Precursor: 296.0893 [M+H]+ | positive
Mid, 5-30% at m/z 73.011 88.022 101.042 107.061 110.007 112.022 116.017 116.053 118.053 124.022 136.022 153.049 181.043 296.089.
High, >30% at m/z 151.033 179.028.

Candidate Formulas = C13H17N3OS2 (+2.4 ppm), C7H15Cl2N9 (-2.5 ppm), C12H19ClFNO2S (+3.8 ppm), C18H11F2NO (+3.9 ppm); 45 CHNOPSFCl formulas within 10 ppm
Formula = C13H17N3OS2
Fragments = 179.028 C8H7N2OS+, 153.049 C7H9N2S+, 151.033 C7H7N2S+
Groups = amide; thioether; thiophene; pyrazole
Smiles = Cc1nn(C)c2sc(C(=O)N3CCCSCC3)cc12
Name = 4-{1,3-dimethyl-1H-thieno[2,3-c]pyrazole-5-carbonyl}-1,4-thiazepane
Instrument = Bruker timsTOF Pro 2
Collision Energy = 40 eV
Ccs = 171.8
